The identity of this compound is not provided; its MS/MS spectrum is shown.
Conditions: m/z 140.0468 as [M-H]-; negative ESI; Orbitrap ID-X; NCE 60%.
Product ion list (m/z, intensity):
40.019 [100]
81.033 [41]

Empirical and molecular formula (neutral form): C5H7N3O2
Inferred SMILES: Cn1ncnc1CC(=O)O
